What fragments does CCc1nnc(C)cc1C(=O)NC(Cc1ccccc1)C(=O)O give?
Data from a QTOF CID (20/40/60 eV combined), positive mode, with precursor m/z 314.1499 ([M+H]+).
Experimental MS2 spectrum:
77.040 (4%) [C6H5+];
91.055 (3%) [C7H7+];
120.082 (3%) [C8H10N+];
121.077 (25%) [C7H9N2+];
149.072 (31%) [C8H9N2O+];
162.067 (4%) [C8H8N3O+];
176.083 (3%) [C9H10N3O+];
240.150 (3%) [C15H18N3+];
268.145 (33%) [C16H18N3O+];
314.151 (100%) [C17H20N3O3+]
CCS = 174.4
